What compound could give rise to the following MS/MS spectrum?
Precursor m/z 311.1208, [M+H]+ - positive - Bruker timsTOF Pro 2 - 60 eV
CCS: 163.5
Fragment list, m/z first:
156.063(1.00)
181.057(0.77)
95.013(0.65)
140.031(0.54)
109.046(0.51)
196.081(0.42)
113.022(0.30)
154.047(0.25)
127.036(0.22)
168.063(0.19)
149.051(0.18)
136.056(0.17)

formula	C15H16F2N2O3
groups	carboxylic acid, amide, aniline nitrogen, benzene ring, piperazine, aryl fluoride
smiles	O=C(O)C1(C(=O)N2CCN(c3cc(F)ccc3F)CC2)CC1
